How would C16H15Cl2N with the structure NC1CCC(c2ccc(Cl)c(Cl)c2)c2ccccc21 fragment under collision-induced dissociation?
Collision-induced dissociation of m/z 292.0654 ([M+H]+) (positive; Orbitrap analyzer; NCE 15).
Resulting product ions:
{91.054, 0.07}(C7H7+) {129.070, 0.17}(C10H9+) {158.976, 0.39}(C7H5Cl2+) {275.039, 1.00}(C16H13Cl2+)
